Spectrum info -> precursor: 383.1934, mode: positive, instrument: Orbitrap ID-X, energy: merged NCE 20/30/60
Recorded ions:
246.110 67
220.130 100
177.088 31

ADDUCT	[M+H]+
NEUTRAL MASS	382.1866
PRECURSOR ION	C18H23N8O2+
FRAGMENTS	246.110 C10H12N7O+, 220.130 C9H14N7+, 177.088 C7H9N6+
FORMULA	C18H22N8O2
RDBE	12
GROUPS	aniline nitrogen, urea, benzene ring, piperazine, pyrimidine
SMILES	CCOc1ccc(NC(=O)N2CCN(c3ncnc4c3nnn4C)CC2)cc1
